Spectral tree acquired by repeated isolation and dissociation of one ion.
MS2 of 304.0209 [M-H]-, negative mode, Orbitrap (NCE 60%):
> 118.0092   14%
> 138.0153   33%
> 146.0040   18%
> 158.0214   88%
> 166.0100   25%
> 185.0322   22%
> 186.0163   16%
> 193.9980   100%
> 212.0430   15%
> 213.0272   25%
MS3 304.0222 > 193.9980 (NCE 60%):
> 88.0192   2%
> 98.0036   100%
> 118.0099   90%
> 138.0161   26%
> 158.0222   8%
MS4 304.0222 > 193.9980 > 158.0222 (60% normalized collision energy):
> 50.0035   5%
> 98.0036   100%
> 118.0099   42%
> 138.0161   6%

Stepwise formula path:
C10H6ClF3N5O- -(C3H2N4O)-> C7H4ClF3N- -(ClH)-> C7H3F3N-
Determine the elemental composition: C10H7ClF3N5O. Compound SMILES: O=C(Cn1cnnn1)Nc1cc(C(F)(F)F)ccc1Cl.
